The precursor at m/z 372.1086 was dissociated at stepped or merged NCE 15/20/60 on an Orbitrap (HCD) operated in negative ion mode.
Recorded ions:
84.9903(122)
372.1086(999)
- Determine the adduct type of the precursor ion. [M+Cl]-
- What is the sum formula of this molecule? C17H18F3N3O
- Annotation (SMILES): CC(NC(=O)Cn1nc(C(F)(F)F)cc1C1CC1)c1ccccc1
